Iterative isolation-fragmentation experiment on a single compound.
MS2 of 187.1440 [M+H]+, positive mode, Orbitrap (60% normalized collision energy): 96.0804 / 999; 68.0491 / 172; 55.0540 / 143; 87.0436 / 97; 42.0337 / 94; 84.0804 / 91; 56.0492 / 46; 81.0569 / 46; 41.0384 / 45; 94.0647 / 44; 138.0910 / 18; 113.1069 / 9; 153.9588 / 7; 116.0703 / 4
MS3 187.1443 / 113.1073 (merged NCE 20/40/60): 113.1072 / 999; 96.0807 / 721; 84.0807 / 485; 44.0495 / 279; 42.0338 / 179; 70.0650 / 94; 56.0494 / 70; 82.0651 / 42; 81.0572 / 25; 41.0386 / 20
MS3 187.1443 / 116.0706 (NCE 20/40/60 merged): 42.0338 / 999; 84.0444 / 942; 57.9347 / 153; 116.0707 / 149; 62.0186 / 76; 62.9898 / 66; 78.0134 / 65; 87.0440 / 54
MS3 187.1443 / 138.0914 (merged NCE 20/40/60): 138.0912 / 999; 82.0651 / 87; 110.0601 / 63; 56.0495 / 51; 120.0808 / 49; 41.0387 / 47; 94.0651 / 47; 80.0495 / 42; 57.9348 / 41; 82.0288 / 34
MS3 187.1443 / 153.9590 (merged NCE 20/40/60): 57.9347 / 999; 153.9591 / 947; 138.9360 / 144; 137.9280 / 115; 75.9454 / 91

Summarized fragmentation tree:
C9H19N2O2+, minus C3H6O2 gives C6H13N2+
C9H19N2O2+, minus C4H9N gives C5H10NO2+
C9H19N2O2+, minus CH7NO gives C8H12NO+
FORMULA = C9H18N2O2
SMILES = COC(=O)CCN1CCCC(N)C1
